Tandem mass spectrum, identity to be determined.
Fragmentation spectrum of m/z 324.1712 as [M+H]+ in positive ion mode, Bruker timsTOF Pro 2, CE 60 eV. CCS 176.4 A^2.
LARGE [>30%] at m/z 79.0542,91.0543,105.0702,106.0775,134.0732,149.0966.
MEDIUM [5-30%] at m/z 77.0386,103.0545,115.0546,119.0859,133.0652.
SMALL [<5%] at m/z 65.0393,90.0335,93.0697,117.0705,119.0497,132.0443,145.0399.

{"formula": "C19H21N3O2", "smiles": "COc1c(C)cc(CN(C)c2nc3ccccc3c(=O)[nH]2)cc1C"}
